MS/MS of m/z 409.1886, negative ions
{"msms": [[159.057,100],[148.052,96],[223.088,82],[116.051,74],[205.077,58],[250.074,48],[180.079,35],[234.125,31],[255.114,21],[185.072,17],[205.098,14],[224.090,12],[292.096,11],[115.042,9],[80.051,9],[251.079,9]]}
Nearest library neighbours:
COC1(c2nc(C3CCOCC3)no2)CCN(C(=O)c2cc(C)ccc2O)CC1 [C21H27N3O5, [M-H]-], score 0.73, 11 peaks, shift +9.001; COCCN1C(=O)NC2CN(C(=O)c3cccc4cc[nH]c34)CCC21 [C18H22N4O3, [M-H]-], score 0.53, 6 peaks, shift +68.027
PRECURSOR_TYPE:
[M-H]-
Which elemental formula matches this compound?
C22H26N4O4
Structure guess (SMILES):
COC1(c2nc(C3CCOCC3)no2)CCN(C(=O)c2cc3ccccc3[nH]2)CC1
Title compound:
2-{4-methoxy-4-[3-(oxan-4-yl)-1,2,4-oxadiazol-5-yl]piperidine-1-carbonyl}-1H-indole
MS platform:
Bruker timsTOF Pro 2
Collision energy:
40 eV
Collision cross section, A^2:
211.3
